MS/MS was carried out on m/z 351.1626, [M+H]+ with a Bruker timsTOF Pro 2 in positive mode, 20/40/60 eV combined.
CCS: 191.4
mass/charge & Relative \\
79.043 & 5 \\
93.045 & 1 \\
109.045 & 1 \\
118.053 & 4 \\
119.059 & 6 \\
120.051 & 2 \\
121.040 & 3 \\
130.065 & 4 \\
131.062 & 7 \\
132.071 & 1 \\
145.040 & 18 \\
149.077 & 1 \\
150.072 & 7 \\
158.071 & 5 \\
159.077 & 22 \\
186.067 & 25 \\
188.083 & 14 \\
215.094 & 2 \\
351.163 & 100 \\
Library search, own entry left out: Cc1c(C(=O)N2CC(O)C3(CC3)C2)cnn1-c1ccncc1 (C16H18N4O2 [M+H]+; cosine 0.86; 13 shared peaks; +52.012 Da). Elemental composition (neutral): C20H19FN4O. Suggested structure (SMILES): Cc1c(C(=O)N2CCc3cccc(F)c3C2C)cnn1-c1ccncc1. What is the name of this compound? 8-fluoro-1-methyl-2-[5-methyl-1-(pyridin-4-yl)-1H-pyrazole-4-carbonyl]-1,2,3,4-tetrahydroisoquinoline.
